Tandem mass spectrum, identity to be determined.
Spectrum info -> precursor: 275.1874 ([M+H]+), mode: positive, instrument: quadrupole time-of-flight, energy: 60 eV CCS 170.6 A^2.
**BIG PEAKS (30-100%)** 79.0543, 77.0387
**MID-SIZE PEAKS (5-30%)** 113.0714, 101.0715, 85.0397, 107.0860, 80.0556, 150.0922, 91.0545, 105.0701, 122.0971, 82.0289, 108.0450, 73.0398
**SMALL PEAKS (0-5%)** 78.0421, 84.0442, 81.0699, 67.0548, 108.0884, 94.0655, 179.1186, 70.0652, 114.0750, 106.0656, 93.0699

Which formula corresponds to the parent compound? C15H22N4O
What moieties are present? urea, imidazole
Compound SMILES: O=C(NCCCn1ccnc1)N1CC2C3CCC(C3)C21
